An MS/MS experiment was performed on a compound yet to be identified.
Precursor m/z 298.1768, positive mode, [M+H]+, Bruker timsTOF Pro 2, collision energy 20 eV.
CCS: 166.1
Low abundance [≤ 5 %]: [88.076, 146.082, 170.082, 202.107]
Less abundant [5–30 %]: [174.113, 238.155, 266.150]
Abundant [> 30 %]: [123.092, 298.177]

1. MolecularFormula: C14H23N3O4
2. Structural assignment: Cc1cc(C)n(C(C)C(=O)N(CCOC)CC(=O)OC)n1
3. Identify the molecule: methyl 2-[2-(3,5-dimethyl-1H-pyrazol-1-yl)-N-(2-methoxyethyl)propanamido]acetate
